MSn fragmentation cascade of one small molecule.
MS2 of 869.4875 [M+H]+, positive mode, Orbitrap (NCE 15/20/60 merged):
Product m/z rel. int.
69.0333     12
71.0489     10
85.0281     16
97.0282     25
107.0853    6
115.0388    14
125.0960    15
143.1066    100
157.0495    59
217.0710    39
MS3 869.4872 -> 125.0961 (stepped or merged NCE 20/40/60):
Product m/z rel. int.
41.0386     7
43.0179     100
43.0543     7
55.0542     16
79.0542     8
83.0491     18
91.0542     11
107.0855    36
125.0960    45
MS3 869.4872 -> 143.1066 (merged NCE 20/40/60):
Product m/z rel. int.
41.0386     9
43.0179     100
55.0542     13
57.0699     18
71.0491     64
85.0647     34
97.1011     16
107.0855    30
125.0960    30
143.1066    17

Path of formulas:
C45H73O16+ -(C37H60O15)-> C8H13O+
C45H73O16+ -(C37H58O14)-> C8H15O2+
1. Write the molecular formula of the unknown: C45H72O16
2. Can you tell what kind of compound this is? Steroidal glycosides
3. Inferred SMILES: CC(=O)OC1C(O)COC(OC2CCC34CC35CCC3(C)C(C6(C)CCC(C(C)(C)O)O6)C(O)CC3(C)C5CC(OC3OC(CO)C(O)C(O)C3O)C4C2(C)C)C1OC(C)=O
4. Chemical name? Astragaloside I
